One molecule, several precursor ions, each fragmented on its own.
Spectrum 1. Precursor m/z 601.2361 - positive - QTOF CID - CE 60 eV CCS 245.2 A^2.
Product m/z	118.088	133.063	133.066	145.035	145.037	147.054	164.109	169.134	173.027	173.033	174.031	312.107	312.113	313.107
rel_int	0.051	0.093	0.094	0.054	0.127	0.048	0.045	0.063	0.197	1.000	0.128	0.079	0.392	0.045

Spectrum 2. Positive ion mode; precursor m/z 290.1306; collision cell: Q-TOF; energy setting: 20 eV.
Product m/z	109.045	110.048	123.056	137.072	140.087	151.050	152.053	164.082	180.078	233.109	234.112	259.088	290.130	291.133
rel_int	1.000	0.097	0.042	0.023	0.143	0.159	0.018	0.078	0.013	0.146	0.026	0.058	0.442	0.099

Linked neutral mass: 289.1234 from 601.2361 as [2M+Na]+, 289.1233 from 290.1306 as [M+H]+
formula	C15H16FN3O2
fragments	from the [2M+Na]+ precursor, 173.033 C7H6N2NaO2+
smiles	Cc1nc(C(=O)N(C)Cc2ccccc2F)c(=O)[nH]c1C
